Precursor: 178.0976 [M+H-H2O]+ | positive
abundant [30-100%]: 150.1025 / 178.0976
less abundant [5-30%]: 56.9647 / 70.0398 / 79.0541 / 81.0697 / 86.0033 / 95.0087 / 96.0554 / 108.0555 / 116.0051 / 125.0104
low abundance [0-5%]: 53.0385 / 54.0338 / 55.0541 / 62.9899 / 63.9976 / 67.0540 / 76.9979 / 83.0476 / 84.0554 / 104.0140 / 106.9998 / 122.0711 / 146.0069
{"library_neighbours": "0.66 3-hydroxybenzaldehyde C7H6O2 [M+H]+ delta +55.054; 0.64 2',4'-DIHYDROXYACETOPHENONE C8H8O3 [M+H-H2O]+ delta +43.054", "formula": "C9H13N3O2", "fragments": "150.1025 C8H12N3+; 96.0554 C4H6N3+; 81.0697 C6H9+; 79.0541 C6H7+; 70.0398 C2H4N3+", "smiles": "O=C(O)C1CCC(c2ncn[nH]2)CC1", "instrument": "Orbitrap ID-X, MSn scans merged into one pseudo-MS2", "collision_energy": "merged NCE 20/30/40/60"}
